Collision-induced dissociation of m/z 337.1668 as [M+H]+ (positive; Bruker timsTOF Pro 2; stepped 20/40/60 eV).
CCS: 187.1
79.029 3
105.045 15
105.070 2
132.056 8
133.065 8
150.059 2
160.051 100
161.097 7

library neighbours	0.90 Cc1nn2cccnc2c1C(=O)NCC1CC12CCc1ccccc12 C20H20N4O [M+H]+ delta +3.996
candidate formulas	C8H23ClF2N8O2 (-1.6 ppm), C19H20N4O2 (+2.7 ppm), C14H21ClN8 (+5.2 ppm), C14H18F2N8 (-8.1 ppm); 43 CHNOPSFCl formulas within 10 ppm
formula	C19H20N4O2
smiles	c12ncccn1nc(C)c2C(=O)NC1CC1c1ccc(OCC)cc1
